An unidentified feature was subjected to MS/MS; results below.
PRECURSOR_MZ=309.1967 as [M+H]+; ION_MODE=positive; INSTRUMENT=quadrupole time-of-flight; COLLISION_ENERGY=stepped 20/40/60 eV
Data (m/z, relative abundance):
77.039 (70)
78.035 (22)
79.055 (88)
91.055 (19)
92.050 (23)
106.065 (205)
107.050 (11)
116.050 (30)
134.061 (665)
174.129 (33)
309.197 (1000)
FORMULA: C20H24N2O
SMILES: Cc1ccccc1C1CCN(Cc2cccc(C(N)=O)c2)CC1
